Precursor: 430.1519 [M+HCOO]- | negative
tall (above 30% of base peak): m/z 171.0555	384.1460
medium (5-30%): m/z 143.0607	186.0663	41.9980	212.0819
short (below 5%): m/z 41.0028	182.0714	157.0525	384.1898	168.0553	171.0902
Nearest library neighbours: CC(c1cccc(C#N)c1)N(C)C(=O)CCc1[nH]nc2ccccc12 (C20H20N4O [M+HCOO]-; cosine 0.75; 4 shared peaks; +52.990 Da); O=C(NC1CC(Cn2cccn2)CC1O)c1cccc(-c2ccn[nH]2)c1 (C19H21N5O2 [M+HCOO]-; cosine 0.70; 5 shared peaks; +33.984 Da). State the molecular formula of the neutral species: C22H19N5O2. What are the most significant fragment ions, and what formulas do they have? 384.1460 C22H18N5O2-, 212.0819 C12H10N3O-, 41.9980 CNO-. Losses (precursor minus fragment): CH2O2 (formic acid from the adduct) to 384.1460. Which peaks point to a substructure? 41.9980 = cyanate. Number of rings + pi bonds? 16. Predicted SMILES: O=C(NCCn1nc(-c2ccccc2)ccc1=O)c1cc(-c2ccccc2)n[nH]1. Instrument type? Orbitrap ID-X. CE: stepped or merged NCE 15/20/60.
